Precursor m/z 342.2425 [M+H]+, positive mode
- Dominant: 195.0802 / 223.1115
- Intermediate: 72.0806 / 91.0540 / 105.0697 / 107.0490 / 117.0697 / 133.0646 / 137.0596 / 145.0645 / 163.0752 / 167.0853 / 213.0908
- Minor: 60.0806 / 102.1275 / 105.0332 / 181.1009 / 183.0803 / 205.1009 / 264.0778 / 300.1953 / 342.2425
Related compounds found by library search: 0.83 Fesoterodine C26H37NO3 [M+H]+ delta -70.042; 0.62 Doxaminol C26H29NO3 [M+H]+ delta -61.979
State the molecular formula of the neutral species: C22H31NO2
Which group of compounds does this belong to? Benzenoids > Benzene and substituted derivatives > Diphenylmethanes
Structure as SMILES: CC(C)N(CCC(c1ccccc1)c1cc(CO)ccc1O)C(C)C
Known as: Desfesoterodine
Which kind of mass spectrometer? Orbitrap ID-X
CE: NCE 45%
